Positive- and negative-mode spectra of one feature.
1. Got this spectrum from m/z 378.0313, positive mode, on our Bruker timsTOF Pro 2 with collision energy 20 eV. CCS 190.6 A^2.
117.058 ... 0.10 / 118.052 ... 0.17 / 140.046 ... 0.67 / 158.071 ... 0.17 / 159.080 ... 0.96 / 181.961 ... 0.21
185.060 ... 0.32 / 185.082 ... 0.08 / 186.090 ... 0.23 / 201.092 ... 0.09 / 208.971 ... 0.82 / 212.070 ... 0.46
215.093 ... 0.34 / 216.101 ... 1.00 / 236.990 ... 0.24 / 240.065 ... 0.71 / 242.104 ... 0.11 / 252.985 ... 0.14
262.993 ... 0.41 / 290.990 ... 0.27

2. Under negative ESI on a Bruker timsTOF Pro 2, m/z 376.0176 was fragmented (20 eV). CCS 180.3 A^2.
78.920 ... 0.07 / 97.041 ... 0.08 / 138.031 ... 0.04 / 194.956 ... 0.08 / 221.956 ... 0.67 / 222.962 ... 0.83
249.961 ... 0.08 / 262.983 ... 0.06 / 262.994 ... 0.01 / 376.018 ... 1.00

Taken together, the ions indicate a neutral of 377.0240 from 378.0313 as [M+H]+, 377.0249 from 376.0176 as [M-H]-.
FORMULA: C13H12BrN7O2
FRAGMENTS: from the [M+H]+ precursor, 140.046 C5H6N3O2+
SMILES: CNC(=O)Cc1noc(Cn2nnc(-c3ccc(Br)cc3)n2)n1
